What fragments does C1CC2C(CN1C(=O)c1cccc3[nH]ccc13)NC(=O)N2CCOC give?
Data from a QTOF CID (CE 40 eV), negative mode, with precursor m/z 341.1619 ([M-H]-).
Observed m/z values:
159.056:23 166.098:11 171.057:9 223.088:26 240.115:12 298.157:19 309.137:11 341.163:100
Collision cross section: 185.5
